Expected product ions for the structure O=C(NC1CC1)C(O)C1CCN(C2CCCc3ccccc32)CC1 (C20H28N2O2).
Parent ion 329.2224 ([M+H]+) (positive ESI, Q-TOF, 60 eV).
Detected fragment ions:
dominant (over 30%)	131.086	91.055
intermediate (5 to 30%)	129.070	116.062	115.055	114.092	96.082
minor (up to 5%)	128.062
